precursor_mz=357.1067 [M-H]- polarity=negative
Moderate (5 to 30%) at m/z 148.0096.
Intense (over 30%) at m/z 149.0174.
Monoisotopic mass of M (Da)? 358.1140. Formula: C22H18N2OS. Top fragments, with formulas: 149.0174 C7H5N2S-, 148.0096 C7H4N2S-. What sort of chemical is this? Benzene and substituted derivatives / Diphenylmethanes. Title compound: IGS-1.76. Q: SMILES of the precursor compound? C(C(=O)Nc1nc2ccccc2s1)C(c1ccccc1)c1ccccc1. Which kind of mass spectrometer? Orbitrap ID-X. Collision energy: 60% (normalized).
